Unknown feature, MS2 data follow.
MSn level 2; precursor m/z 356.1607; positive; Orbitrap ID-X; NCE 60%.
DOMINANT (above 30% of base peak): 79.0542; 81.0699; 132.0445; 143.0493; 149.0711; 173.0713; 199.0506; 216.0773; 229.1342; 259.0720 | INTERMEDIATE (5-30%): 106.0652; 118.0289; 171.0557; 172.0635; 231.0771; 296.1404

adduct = [M+H]+
formula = C19H21N3O4
smiles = O=C(Cc1cc(=O)n(-c2ccc(C(=O)N3C4CCC3CC4)cc2)[nH]1)OC
